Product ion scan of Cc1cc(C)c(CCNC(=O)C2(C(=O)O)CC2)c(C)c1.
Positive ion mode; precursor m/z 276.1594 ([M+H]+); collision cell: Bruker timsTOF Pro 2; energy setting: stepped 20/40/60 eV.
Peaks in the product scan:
#m/z | Height | Annotation
91.0545 | 108 | C7H7+
105.0701 | 91 | C8H9+
115.0545 | 44 | C9H7+
116.0620 | 44 | C9H8+
117.0700 | 107 | C9H9+
119.0858 | 155 | C9H11+
130.0776 | 27 | C10H10+
131.0857 | 41 | C10H11+
132.0934 | 67 | C10H12+
145.1014 | 96 | C11H13+
147.1173 | 1000 | C11H15+
258.1491 | 70 | C16H20NO2+
276.1600 | 29 | C16H22NO3+
